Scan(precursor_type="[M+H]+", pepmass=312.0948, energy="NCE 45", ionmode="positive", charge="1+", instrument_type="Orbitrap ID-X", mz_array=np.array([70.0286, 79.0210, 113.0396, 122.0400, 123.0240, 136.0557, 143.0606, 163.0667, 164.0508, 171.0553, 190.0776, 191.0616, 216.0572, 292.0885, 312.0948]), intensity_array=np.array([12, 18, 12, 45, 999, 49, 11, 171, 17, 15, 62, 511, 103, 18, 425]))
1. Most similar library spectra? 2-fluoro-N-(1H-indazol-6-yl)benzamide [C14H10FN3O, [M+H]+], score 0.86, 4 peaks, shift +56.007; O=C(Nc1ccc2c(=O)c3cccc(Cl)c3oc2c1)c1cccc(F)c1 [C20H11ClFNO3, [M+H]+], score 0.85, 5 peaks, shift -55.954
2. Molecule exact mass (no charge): 311.0870
3. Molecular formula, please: C17H11F2N3O
4. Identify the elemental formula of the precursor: C17H12F2N3O+
5. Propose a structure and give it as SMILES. c1(F)ccc(-c2ncc(NC(=O)c3ccc(F)cc3)cn2)cc1
6. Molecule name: 4-fluoro-N-[2-(4-fluorophenyl)pyrimidin-5-yl]benzamide
